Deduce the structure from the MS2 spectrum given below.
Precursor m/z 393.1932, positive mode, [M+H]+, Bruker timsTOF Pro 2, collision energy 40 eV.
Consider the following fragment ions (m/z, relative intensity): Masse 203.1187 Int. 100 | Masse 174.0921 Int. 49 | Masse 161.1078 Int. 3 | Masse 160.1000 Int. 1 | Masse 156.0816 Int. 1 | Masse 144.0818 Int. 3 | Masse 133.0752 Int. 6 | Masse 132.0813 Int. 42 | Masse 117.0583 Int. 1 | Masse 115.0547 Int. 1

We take [M+H]+, so the intact neutral weighs 393.1932 - 1.0073 = 392.1859 Da.
Candidate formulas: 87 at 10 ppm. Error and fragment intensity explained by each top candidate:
C19H25FN4O4 -0.2 ppm, 100%
C22H24N4O3 +2.8 ppm, 100%
C20H21FN8 -3.6 ppm, 100%
C22H24F4N2 -4.2 ppm, 100%
Candidates C22H24N4O3 and C20H21FN8 share identical fragment coverage; final call C22H24N4O3 (+2.8 ppm, RDBE 13).
Going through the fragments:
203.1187 C12H15N2O+, loss of C10H10N2O2
174.0921 C11H12NO+, loss of C11H13N3O2
161.1078 C10H13N2+, loss of C12H12N2O3
144.0818 C10H10N+, loss of C12H15N3O3
133.0752 C8H9N2+, loss of C14H16N2O3
132.0813 C9H10N+, loss of C13H15N3O3
Fragment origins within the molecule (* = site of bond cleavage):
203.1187 *CN1CCc2c(cccc2NC(C)=O)C1
174.0921 *CCc1c(C*)cccc1NC(C)=O
161.1078 *CN1CCc2c(cccc2N*)C1
144.0818 *CN1CCc2c(*)cccc2C1
With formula C22H24N4O3, the structure that explains the spectrum is CCOc1ccc(-c2noc(CN3CCc4c(cccc4NC(C)=O)C3)n2)cc1.
